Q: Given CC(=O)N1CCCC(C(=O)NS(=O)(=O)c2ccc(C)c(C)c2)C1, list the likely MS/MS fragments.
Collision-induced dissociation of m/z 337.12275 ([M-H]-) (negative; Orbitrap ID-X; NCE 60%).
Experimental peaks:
41.99810, 100 (CNO-); 57.03411, 7 (C3H5O-)
58.02937, 9 (C2H4NO-); 59.01338, 5
63.96199, 72 (O2S-); 84.04502, 56 (C4H6NO-)
98.06073, 9 (C5H8NO-); 105.07056, 16 (C8H9-)
120.08146, 39 (C8H10N-); 121.06549, 95
127.08728, 17 (C6H11N2O-); 169.03236, 82 (C8H9O2S-)
184.04327, 69 (C8H10NO2S-); 185.02718, 7
295.11188, 32 (C14H19N2O3S-); 337.12250, 7 (C16H21N2O4S-)
